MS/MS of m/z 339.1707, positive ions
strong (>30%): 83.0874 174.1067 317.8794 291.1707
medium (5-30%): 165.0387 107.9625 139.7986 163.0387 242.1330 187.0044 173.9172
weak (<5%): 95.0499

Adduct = [M+H]+
Formula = C20H22N2O3
Fragments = 95.0499 C6H7O+; 83.0874 C6H11+
Name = 4-{2-[4-methyl-2-(5-methylfuran-2-yl)piperidin-1-yl]-2-oxoethoxy}benzonitrile
Smiles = Cc1ccc(C2CC(C)CCN2C(=O)COc2ccc(C#N)cc2)o1
Instrument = Bruker timsTOF Pro 2
Collision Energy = 40 eV
Ccs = 267.3
